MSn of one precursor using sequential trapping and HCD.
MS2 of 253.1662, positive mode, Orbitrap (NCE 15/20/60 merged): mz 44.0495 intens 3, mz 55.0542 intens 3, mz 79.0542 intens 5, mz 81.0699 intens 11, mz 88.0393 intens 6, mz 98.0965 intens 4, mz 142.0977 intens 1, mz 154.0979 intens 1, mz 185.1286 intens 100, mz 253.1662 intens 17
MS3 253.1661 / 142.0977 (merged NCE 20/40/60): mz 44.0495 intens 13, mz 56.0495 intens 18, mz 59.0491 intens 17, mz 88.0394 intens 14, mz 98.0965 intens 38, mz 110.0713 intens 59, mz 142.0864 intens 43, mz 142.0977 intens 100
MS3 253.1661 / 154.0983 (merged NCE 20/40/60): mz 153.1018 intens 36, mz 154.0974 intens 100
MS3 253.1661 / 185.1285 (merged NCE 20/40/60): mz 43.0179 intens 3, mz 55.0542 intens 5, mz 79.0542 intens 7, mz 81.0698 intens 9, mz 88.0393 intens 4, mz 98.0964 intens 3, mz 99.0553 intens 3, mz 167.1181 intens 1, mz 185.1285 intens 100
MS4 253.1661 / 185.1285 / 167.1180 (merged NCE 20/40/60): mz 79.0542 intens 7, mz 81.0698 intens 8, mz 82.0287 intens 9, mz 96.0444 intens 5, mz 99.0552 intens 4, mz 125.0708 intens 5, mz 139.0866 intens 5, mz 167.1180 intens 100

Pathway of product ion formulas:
C12H21N4O2+, minus C3H4N2 gives C9H17N2O2+, minus H2O gives C9H15N2O+
Which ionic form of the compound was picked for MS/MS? [M+H]+. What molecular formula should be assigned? C12H20N4O2. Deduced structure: O=C(NCCn1ccnc1)N1CCCC(CO)C1.
